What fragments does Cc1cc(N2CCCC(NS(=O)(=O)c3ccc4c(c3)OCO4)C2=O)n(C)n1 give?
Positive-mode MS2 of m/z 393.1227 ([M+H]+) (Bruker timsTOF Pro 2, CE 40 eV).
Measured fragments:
mz_values: [111.079, 113.071, 121.028, 124.087, 137.095, 164.118, 168.995, 179.130, 184.990, 207.124, 208.131, 393.123]
intensity_values: [129, 275, 291, 922, 201, 1000, 220, 192, 264, 268, 231, 372]
annotation: [null, "C5H9N2O+", "C7H5O2+", "C6H10N3+", null, "C9H14N3+", "C7H5O3S+", "C9H15N4+", "C7H5O4S+", "C10H15N4O+", null, "C17H21N4O5S+"]
